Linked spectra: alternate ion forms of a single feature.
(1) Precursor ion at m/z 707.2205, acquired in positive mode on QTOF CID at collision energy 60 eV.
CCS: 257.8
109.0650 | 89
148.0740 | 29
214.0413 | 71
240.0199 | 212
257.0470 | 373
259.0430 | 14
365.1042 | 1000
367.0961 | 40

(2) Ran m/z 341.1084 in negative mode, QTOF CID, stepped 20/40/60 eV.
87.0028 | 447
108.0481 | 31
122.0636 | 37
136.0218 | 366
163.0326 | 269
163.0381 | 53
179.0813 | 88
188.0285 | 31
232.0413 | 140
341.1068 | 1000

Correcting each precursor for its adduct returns 342.1156 from 707.2205 as [2M+Na]+, 342.1157 from 341.1084 as [M-H]-.
{"formula": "C17H18N4O2S", "fragments": "from the [2M+Na]+ precursor, 365.1042 C17H18N4NaO2S+; 257.0470 C10H10N4NaOS+; 214.0413 C9H9N3NaS+; 109.0650 C7H9O+", "name": "1-[1-(5-methylfuran-2-yl)ethyl]-3-[(5-phenyl-1,3,4-thiadiazol-2-yl)methyl]urea", "smiles": "Cc1ccc(C(C)NC(=O)NCc2nnc(-c3ccccc3)s2)o1"}
